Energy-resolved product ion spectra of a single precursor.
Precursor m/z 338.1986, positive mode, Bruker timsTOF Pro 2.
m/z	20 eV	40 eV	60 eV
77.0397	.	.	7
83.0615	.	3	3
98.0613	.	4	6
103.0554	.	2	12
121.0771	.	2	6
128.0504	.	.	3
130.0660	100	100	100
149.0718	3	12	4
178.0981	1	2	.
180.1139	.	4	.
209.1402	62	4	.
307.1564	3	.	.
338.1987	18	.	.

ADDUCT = [M+H]+
FORMULA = C19H23N5O
SMILES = CN1C(=O)CC(CNCc2cccc3cc[nH]c23)C1c1nccn1C
NAME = (4S,5R)-4-({[(1H-indol-7-yl)methyl]amino}methyl)-1-methyl-5-(1-methyl-1H-imidazol-2-yl)pyrrolidin-2-one
